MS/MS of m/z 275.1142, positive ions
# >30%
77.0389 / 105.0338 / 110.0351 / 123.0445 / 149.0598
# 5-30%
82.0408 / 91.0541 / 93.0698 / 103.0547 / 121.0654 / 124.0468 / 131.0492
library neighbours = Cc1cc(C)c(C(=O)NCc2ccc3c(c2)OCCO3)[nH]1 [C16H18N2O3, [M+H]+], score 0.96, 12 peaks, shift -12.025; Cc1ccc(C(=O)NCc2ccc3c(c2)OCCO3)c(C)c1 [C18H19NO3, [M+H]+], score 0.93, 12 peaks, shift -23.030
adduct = [M+H]+
candidate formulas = C13H14N4O3 (+1.2 ppm), C13H22O2S2 (+2.9 ppm), C10H20F2O4S (+6.9 ppm), C13H17ClF2N2 (+7.6 ppm), C7H19ClN4O5 (+9.2 ppm); 26 CHNOPSFCl formulas within 10 ppm
formula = C13H14N4O3
diagnostic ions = 91.0541 = benzyl/tropylium; 77.0389 = phenyl
smiles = O=C(NCc1ccc2c(c1)OCCO2)Nc1cn[nH]c1
instrument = Bruker timsTOF Pro 2
collision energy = 60 eV
ccs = 172.2
